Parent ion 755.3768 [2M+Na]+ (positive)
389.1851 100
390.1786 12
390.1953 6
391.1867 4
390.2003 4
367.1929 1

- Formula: C22H26N2O3
- Instrument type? Bruker timsTOF Pro 2
- CE: 60 eV
- CCS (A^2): 269.2
